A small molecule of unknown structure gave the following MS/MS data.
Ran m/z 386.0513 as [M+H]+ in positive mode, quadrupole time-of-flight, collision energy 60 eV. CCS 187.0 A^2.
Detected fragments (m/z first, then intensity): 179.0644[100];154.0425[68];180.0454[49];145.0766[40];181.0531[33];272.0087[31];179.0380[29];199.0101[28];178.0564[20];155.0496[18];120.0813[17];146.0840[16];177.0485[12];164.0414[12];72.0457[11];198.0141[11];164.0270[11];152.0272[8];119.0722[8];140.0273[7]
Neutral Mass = 385.0434
Precursor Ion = C14H17ClN5O2S2+
Formula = C14H16ClN5O2S2
Groups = amide; imide; aniline nitrogen; urea; thioether; benzene ring; aryl chloride
Smiles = O=C(CCSc1nnc(Nc2c(C)cc(C)cc2Cl)s1)NC(N)=O
